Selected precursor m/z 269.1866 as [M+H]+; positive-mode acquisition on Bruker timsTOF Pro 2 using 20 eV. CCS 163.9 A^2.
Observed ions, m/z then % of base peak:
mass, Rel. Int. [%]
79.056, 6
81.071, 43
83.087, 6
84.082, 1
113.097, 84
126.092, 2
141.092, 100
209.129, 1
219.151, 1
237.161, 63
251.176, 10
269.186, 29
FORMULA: C14H24N2O3
SMILES: COCCC1(C(=O)NC2CCCCNC2=O)CCC1
NAME: 1-(2-methoxyethyl)-N-(2-oxoazepan-3-yl)cyclobutane-1-carboxamide
